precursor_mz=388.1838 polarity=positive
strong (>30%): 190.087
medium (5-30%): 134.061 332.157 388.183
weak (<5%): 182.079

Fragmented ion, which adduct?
[M+H]+
Monoisotopic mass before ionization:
387.1758
Formula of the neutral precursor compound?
C21H23F2N3O2
Give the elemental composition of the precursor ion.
C21H24F2N3O2+
Formula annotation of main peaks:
332.157 C18H20F2N3O+; 190.087 C11H12NO2+
Proposed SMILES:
CCC(=O)N(C)c1ccccc1C(=O)NC1CCN(c2c(F)cccc2F)C1
Which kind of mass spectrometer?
Bruker timsTOF Pro 2
Energy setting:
20 eV
Collision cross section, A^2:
184.9
